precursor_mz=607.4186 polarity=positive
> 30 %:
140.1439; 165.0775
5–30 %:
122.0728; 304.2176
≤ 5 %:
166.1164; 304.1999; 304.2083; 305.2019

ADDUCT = [2M+H]+
FORMULA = C16H25N5O
PRECURSOR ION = C32H51N10O2+
FRAGMENTS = 165.0775 C7H9N4O+; 140.1439 C9H18N+; 122.0728 C6H8N3+
SMILES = O=C(NCc1nnc2n1CCC2)N1CCC2CCCCC2C1
INSTRUMENT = Bruker timsTOF Pro 2
COLLISION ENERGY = 60 eV
CCS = 246.0
